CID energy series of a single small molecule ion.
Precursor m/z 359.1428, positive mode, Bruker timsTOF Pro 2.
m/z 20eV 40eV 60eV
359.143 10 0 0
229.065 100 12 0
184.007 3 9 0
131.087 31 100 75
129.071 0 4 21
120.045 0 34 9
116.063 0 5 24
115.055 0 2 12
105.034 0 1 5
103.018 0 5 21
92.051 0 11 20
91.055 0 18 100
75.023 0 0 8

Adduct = [M+H]+
Fragments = 131.087 C10H11+; 129.071 C10H9+; 120.045 C7H6NO+; 116.063 C9H8+; 115.055 C9H7+; 103.018 C7H3O+; 91.055 C7H7+
Formula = C19H22N2O3S
Smiles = CN(C)S(=O)(=O)c1cccc(C(=O)NC2(C)Cc3ccccc3C2)c1
